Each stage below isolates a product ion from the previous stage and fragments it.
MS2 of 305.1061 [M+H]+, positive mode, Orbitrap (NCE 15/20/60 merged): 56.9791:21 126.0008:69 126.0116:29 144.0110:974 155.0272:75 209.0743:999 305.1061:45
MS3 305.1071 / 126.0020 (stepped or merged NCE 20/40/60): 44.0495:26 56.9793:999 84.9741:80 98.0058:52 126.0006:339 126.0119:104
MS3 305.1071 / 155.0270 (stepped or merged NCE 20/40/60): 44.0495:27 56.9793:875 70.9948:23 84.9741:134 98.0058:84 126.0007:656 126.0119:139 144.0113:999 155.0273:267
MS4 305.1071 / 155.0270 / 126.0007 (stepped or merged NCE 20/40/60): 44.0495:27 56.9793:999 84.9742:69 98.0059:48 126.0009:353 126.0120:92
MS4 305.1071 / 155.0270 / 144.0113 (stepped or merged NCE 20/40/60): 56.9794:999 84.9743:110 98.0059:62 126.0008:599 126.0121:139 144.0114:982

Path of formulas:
C14H17N4O2S+, minus C8H10N2O gives C6H7N2OS+, minus CH3N gives C5H4NOS+
Molecular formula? C14H16N4O2S
SMILES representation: Cc1nc(C(=O)N2CCCC(Oc3cnccn3)C2)cs1
